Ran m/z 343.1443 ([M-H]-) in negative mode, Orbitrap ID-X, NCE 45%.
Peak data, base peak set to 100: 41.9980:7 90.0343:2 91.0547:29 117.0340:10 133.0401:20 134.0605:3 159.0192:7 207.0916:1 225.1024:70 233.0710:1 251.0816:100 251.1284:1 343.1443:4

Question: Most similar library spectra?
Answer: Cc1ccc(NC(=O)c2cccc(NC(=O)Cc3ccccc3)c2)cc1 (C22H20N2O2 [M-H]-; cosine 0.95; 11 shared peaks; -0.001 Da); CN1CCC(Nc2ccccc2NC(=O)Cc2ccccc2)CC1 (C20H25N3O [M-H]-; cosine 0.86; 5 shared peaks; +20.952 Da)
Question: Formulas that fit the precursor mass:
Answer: C9H25ClN8O2S (+1.8 ppm), C16H31Cl2FS (+2.4 ppm), C22H20N2O2 (-2.6 ppm), C16H25ClN2O4 (+3.8 ppm), C13H27F2N2O2PS (+4.9 ppm); 31 CHNOPSFCl formulas within 5 ppm
Question: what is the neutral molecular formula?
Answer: C22H20N2O2
Question: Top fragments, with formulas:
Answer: 251.0816 C15H11N2O2-, 225.1024 C14H13N2O-, 91.0547 C7H7-
Question: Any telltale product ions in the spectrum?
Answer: 41.9980 = cyanate
Question: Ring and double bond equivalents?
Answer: 14
Question: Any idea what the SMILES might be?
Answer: Cc1ccccc1C(=O)Nc1cccc(NC(=O)Cc2ccccc2)c1
